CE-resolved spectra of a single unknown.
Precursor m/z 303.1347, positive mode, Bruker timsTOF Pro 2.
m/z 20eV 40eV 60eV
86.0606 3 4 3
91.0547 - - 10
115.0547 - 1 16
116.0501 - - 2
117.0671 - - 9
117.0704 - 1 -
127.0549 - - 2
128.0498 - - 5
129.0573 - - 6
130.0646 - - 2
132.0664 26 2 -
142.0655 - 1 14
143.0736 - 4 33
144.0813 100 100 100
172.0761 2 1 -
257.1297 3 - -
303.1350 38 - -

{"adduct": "[M+H]+", "fragments": "144.0813 C10H10N+; 143.0736 C10H9N+; 142.0655 C10H8N+; 132.0664 C5H10NO3+; 115.0547 C9H7+", "formula": "C16H18N2O4", "smiles": "c1cc(C)cc2[nH]cc(CC(=O)N3CCOC(C(=O)O)C3)c12", "name": "4-[2-(6-methyl-1H-indol-3-yl)acetyl]morpholine-2-carboxylic acid"}
